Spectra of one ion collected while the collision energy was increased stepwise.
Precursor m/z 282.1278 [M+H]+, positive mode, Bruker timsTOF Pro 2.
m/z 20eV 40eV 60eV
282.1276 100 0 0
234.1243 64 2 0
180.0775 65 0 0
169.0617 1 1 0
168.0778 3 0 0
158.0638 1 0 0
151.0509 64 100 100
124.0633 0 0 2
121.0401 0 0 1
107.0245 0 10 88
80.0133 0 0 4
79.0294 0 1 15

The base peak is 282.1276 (C13H20N3O2S+) when the collision energy is low and 151.0509 (C7H7N2O2+) when it is high.
Which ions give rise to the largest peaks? 234.1243 C12H16N3O2+, 180.0775 C8H10N3O2+, 151.0509 C7H7N2O2+, 107.0245 C5H3N2O+, 79.0294 C4H3N2+. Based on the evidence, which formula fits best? C13H19N3O2S. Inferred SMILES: CSCC1CCCN1C(=O)c1cn2c(n1)COCC2.
